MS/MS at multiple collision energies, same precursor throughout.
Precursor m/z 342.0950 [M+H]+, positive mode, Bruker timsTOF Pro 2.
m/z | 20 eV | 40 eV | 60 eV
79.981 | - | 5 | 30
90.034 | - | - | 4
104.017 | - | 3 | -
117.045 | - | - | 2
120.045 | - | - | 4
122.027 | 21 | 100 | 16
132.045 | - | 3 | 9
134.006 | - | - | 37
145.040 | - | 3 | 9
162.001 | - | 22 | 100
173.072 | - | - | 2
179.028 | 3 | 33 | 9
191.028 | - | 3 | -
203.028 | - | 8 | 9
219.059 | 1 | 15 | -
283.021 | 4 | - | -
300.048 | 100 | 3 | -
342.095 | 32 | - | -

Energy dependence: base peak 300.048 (C11H14N3O3S2+) at low CE -> 162.001 (C8H4NOS+) at high CE.
fragments	300.048 C11H14N3O3S2+; 219.059 C11H11N2OS+; 179.028 C8H7N2OS+; 162.001 C8H4NOS+; 122.027 C3H8NO2S+; 79.981 H2NO2S+
formula	C14H19N3O3S2
smiles	CC(C)n1c(SCCCS(N)(=O)=O)nc2ccccc2c1=O
